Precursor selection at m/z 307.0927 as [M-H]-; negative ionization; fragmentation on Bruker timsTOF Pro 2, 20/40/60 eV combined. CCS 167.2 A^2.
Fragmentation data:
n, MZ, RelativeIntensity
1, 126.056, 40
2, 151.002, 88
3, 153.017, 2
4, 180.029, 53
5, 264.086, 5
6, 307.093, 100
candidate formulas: C16H21O2PS (0.0 ppm), C23H13F (-0.5 ppm), C15H17FN2O2S (+1.6 ppm), C13H16F4N2S (+9.6 ppm); 50 CHNOPSFCl formulas within 10 ppm
formula: C15H17FN2O2S
fragments: 180.029 C9H7FNS-; 151.002 C8H4FS-; 126.056 C6H8NO2-
groups: alcohol; urea; benzene ring; thiophene; aryl fluoride
smiles: O=C(NCc1cc2cc(F)ccc2s1)NCC1(CO)CC1
